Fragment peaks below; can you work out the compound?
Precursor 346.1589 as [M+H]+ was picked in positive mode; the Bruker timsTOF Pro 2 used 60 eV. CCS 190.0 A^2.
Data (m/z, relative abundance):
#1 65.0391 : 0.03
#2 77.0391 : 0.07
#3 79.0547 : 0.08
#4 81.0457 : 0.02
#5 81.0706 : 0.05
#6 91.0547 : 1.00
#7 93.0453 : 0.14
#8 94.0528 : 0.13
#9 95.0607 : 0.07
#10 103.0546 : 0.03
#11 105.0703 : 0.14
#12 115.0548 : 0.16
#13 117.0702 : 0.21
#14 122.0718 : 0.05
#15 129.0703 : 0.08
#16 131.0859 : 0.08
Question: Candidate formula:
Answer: C18H23N3O2S
Question: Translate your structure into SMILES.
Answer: CN(Cc1cnccn1)S(=O)(=O)c1ccc(C2CCCCC2)cc1
